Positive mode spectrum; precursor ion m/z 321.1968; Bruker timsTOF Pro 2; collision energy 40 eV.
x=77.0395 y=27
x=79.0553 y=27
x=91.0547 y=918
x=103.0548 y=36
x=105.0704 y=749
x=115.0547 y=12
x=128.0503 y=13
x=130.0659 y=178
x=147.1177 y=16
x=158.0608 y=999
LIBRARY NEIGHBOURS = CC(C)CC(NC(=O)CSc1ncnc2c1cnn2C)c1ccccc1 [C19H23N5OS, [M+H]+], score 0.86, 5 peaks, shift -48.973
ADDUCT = [M+H]+
FORMULA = C21H24N2O
FRAGMENTS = 158.0608 C10H8NO+; 130.0659 C9H8N+; 105.0704 C8H9+; 103.0548 C8H7+; 91.0547 C7H7+
SMILES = CC(C)(C)C(NCc1cc2ccccc2[nH]c1=O)c1ccccc1
